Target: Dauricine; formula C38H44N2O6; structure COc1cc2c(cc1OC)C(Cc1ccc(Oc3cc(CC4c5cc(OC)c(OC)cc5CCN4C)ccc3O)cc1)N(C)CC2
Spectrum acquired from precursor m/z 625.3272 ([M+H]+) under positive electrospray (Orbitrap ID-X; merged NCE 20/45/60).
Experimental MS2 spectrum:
206.118,100 <C12H16NO2+>
189.091,25 <C12H13O2+>
165.091,12 <C10H13O2+>
190.087,11 <C11H12NO2+>
175.099,9 <C11H13NO+>
174.068,8 <C11H10O2+>
151.075,8 <C9H11O2+>
158.073,7 <C11H10O+>
191.094,7 <C11H13NO2+>
266.131,6 <C18H18O2+>
213.092,6 <C14H13O2+>
204.102,5 <C12H14NO2+>
625.332,5
239.107,4 <C16H15O2+>
192.103,4
